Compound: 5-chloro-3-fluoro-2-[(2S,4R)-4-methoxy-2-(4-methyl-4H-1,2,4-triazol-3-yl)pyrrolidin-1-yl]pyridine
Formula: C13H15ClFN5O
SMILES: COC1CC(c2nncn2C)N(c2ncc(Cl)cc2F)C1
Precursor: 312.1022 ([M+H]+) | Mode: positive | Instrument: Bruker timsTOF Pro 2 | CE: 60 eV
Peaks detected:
**S (above 30% of base peak)** 135.048, 162.059, 170.017, 197.028
**M (5-30%)** 129.986, 134.041, 142.053, 161.051, 169.009, 177.022
**W (below 5%)** 84.056, 141.045, 144.002, 150.011, 196.020
